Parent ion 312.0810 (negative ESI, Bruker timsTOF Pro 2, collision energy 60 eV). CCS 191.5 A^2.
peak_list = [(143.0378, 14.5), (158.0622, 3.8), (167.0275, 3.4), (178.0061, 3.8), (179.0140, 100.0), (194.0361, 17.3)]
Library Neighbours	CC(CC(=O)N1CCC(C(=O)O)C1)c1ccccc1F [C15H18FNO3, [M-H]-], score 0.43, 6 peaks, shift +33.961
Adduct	[M-H]-
Formula	C15H17ClFNO3
Precursor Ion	C15H16ClFNO3-
Fragments	194.0361 C10H9ClNO-, 178.0061 C9H5ClNO-
Smiles	c1(F)cc(Cl)ccc1C(C)(C)C(=O)NC1CC(C(=O)O)C1
